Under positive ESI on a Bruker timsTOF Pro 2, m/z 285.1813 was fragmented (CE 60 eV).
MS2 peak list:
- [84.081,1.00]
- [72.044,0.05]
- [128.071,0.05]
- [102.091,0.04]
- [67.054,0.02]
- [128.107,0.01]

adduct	[M+H]+
formula	C14H24N2O4
smiles	CC(C)(C)C(=O)NCCC(=O)N1CCCCC1C(=O)O
